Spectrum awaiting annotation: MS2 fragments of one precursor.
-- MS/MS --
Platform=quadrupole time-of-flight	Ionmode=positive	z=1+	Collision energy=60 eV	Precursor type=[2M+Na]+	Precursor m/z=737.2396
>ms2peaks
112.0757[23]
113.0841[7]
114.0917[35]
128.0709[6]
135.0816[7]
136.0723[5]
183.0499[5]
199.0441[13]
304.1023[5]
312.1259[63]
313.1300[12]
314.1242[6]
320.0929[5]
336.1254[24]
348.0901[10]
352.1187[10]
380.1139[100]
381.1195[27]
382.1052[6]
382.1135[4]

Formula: C16H23NO6S. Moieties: carboxylic acid, methoxy, sulfonamide, benzene ring, pyrrolidine. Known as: 1-[4-(2-methoxyethyl)benzenesulfonyl]-2-(methoxymethyl)pyrrolidine-2-carboxylic acid. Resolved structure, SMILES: OC(=O)C1(COC)CCCN1S(=O)(=O)c1ccc(CCOC)cc1.
